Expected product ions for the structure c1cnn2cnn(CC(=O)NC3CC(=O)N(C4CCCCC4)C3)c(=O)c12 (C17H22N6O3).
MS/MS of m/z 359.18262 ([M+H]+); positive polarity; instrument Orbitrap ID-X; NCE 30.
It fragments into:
84.04440|50% C4H6NO+;
149.04589|19% C6H5N4O+;
166.12281|100% C10H16NO+;
177.04103|25% C7H5N4O2+;
183.14951|3% C10H19N2O+;
194.06750|3% C7H8N5O2+;
277.10493|3% C11H13N6O3+
